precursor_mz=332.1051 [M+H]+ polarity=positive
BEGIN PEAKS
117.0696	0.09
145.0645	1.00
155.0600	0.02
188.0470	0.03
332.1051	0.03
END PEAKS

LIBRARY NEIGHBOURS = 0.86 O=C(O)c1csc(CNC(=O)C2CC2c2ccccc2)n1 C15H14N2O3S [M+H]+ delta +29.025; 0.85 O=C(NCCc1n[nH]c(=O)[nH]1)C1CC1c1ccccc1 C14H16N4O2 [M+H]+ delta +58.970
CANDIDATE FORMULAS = C18H18ClNO3 (+0.9 ppm), C13H21ClF3NOS (-1.9 ppm), C14H16F3N3OS (+3.6 ppm), C14H11F2N7O (-4.5 ppm); 33 CHNOPSFCl formulas within 5 ppm
FORMULA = C18H18ClNO3
SMILES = COc1cc(NC(=O)C2CC2c2ccccc2)c(OC)cc1Cl
INSTRUMENT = Orbitrap ID-X
COLLISION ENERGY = NCE 20
